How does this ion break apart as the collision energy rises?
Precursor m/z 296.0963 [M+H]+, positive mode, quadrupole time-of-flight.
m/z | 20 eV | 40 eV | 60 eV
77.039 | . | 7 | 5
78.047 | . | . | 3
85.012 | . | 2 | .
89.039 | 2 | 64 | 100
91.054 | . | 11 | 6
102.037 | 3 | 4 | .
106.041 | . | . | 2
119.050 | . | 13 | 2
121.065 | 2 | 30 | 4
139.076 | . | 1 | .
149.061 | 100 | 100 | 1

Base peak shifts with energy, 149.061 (C9H9O2+) first, then 89.039 (C7H5+) at the top of the ramp.
Question: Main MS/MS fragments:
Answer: 149.061 C9H9O2+; 121.065 C8H9O+; 119.050 C8H7O+; 91.054 C7H7+; 89.039 C7H5+
Question: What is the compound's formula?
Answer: C14H17NO4S
Question: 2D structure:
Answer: COCc1cccc(C(=O)NC2(C(=O)O)CCSC2)c1
